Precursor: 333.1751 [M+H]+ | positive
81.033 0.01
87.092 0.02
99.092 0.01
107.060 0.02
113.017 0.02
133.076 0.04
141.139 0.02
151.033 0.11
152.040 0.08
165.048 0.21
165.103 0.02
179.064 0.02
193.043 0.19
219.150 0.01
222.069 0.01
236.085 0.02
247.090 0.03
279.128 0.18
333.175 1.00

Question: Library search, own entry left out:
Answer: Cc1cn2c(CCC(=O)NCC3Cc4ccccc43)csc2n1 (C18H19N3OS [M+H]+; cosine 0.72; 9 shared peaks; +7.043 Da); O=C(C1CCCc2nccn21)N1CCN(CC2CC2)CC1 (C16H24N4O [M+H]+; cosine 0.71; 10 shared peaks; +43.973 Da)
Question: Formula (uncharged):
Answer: C17H24N4OS
Question: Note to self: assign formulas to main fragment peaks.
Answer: 279.128 C13H19N4OS+; 193.043 C9H9N2OS+; 165.048 C8H9N2S+; 152.040 C7H8N2S+; 151.033 C7H7N2S+; 133.076 C8H9N2+
Question: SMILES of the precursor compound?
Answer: Cc1cn2c(CCC(=O)N3CCN(CC4CC4)CC3)csc2n1
Question: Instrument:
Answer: Bruker timsTOF Pro 2
Question: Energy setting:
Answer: 20/40/60 eV combined
Question: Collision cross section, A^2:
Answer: 187.4
